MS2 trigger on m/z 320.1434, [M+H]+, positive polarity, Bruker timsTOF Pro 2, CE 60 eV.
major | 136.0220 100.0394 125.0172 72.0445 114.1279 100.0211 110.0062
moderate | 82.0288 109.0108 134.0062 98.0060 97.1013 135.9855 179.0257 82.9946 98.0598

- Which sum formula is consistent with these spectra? C16H21N3O2S
- Annotated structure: CC1CCCC(C)N1C(=O)CCc1nc(-c2ccsc2)no1
